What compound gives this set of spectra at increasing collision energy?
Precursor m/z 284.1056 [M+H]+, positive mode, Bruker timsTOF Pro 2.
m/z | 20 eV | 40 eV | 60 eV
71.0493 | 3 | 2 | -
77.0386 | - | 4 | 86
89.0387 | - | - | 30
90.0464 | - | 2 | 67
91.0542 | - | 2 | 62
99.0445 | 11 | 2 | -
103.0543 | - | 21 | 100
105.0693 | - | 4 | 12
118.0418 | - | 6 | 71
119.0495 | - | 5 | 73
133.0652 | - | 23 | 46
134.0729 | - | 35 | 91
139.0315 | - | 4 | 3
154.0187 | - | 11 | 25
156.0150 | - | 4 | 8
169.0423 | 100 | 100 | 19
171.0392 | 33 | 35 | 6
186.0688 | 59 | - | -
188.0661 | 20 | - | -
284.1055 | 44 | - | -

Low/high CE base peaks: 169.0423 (C9H10ClO+) / 103.0543 (C8H7+).
Interpreted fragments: 186.0688 C9H13ClNO+; 169.0423 C9H10ClO+; 154.0187 C8H7ClO+; 133.0652 C9H9O+; 119.0495 C8H7O+; 105.0693 C8H9+; 103.0543 C8H7+; 99.0445 C5H7O2+
What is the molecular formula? C14H18ClNO3
Annotation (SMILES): COc1ccc(CCNC(=O)C2CCOC2)c(Cl)c1
